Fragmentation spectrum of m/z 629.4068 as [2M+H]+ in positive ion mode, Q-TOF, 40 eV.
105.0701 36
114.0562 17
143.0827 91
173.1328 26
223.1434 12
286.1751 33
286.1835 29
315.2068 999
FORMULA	C19H26N2O2
RDBE	8
SMILES	Cc1cccc(C2(CNC(=O)C3CCC(=O)NC3)CCCC2)c1
